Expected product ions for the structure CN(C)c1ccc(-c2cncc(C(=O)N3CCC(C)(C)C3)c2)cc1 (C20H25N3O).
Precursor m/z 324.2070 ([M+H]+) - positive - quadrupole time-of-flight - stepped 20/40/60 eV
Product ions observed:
mz,intensity
324.2090,100
227.1188,26
199.1237,17
155.0739,10
183.0927,9
184.1001,6
154.0660,5
211.0875,5
157.0893,5
172.1127,4
160.1005,4
